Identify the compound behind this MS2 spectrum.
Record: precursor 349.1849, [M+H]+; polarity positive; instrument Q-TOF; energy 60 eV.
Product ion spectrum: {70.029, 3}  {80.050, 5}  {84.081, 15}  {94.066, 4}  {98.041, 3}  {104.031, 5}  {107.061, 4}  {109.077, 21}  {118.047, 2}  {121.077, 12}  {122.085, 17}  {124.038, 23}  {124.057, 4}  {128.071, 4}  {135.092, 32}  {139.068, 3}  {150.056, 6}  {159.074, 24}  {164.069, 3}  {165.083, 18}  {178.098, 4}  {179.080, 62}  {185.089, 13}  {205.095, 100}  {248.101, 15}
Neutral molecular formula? C15H23F3N4O2. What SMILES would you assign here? Cc1nn(CC(F)(F)F)c(C)c1C(C)NC(=O)N1CCCC(O)C1.
